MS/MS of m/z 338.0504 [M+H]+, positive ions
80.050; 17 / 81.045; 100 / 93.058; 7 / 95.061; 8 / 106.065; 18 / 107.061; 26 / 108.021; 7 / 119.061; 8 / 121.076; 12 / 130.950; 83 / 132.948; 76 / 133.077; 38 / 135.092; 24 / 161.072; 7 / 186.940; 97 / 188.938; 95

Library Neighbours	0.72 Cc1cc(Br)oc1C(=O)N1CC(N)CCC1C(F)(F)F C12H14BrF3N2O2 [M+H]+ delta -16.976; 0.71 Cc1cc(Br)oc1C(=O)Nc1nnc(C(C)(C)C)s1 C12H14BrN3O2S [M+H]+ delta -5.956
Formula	C14H16BrN3O2
Precursor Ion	C14H17BrN3O2+
Fragments	186.940 C6H4BrO2+; 130.950 C4H4Br+; 81.045 C4H5N2+
Groups	amide, piperidine, furan, pyrazole, aryl bromide
Smiles	c1c(Br)oc(C(=O)N2CCCC(c3ccn[nH]3)C2)c1C
Name	1-(5-bromo-3-methylfuran-2-carbonyl)-3-(1H-pyrazol-5-yl)piperidine
Instrument	Bruker timsTOF Pro 2
Collision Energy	60 eV
Ccs	166.2
